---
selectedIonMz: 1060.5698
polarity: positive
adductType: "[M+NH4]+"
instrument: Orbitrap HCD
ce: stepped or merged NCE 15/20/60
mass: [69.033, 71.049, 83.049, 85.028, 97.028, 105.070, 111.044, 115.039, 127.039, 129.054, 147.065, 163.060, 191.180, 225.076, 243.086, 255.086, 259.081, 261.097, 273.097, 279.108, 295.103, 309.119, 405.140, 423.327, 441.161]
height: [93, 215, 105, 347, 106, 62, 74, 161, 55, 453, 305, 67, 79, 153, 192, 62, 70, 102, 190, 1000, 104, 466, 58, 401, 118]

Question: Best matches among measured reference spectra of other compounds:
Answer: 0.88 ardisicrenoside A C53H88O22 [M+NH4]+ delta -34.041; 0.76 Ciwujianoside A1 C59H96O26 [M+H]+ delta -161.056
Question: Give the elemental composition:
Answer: C52H82O21
Question: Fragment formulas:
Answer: 441.161 C17H29O13+, 309.119 C12H21O9+, 147.065 C6H11O4+, 129.054 C6H9O3+, 115.039 C5H7O3+, 97.028 C5H5O2+, 85.028 C4H5O2+, 71.049 C4H7O+
Question: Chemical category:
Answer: Prenol lipids / Terpene glycosides
Question: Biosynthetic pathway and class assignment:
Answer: Terpenoids > Triterpenoids > Oleanane triterpenoids
Question: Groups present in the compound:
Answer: ester; alcohol; glycoside
Question: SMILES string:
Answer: OC1C(CO)OC(OC(=O)C23CCC(=C)CC2C2=CCC4C5(C)CCC(OC6OC(CO)C(OC7OC(C)C(O)C(O)C7O)C(OC7OCC(O)C(O)C7O)C6O)C(C)(C)C5CCC4(C)C2(C)CC3)C(O)C1O
Question: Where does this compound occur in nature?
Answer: Euptelea polyandra
